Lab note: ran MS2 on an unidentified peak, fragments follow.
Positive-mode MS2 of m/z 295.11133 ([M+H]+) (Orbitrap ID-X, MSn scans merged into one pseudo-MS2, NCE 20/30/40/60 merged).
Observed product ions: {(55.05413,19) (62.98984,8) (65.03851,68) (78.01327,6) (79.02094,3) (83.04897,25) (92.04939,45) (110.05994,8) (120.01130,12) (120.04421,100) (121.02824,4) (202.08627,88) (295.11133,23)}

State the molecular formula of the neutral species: C14H18N2O3S
Structure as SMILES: CC1CC1C(=O)Nc1ccc(C(=O)N=S(C)(C)=O)cc1
Proper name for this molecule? N-[dimethyl(oxo)-lambda6-sulfanylidene]-4-(2-methylcyclopropaneamido)benzamide
